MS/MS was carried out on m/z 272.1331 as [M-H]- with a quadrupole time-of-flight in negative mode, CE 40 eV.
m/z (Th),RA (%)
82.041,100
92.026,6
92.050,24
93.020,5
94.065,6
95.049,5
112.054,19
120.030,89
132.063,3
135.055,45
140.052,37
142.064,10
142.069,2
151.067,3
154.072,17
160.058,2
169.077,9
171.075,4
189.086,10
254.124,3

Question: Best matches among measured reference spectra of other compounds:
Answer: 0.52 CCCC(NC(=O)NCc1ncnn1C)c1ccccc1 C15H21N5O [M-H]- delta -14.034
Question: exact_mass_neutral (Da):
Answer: 273.1401
Question: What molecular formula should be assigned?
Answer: C11H17F2N5O
Question: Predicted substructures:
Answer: urea
Question: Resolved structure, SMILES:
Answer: Cn1nncc1CNC(=O)NC1CCC(F)(F)CC1
Question: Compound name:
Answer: 1-(4,4-difluorocyclohexyl)-3-[(1-methyl-1H-1,2,3-triazol-5-yl)methyl]urea
